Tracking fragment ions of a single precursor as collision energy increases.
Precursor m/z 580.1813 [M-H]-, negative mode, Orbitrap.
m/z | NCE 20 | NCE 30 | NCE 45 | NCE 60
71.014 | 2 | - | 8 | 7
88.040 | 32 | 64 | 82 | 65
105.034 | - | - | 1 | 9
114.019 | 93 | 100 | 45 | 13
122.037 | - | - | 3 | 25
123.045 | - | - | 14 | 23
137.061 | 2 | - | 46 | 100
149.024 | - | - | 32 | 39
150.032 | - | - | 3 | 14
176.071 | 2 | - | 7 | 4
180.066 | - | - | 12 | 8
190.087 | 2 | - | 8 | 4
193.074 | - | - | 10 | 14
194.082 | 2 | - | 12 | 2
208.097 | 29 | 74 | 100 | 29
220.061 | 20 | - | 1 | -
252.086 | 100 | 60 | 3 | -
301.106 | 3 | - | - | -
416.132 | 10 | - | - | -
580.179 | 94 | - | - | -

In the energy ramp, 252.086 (C12H14NO5-) starts as the base peak and 137.061 (C8H9O2-) ends as it.
Fragments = 252.086 C12H14NO5-; 220.061 C11H10NO4-; 208.097 C11H14NO3-; 194.082 C10H12NO3-; 193.074 C10H11NO3-; 180.066 C9H10NO3-; 150.032 C8H6O3-; 149.024 C8H5O3-
Formula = C30H31NO11
Smiles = COc1cc(C)c(C(=O)Oc2cc(C)c(C(=O)Oc3cc(C)c(C(=O)NC(C)C(=O)O)c(O)c3)c(OC)c2)c(OC)c1
Name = Amidepsine E
